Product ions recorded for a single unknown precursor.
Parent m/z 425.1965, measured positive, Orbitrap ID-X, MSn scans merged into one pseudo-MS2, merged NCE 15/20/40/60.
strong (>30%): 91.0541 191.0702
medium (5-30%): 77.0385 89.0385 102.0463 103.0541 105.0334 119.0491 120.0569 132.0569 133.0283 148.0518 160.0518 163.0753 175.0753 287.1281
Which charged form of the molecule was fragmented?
[M+H]+
Neutral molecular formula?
C25H28O6
2D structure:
COc1ccc(C=CC(=O)C(C)(C)C(=O)C=Cc2ccc(OC)c(OC)c2)cc1OC
Identity:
FLLL31
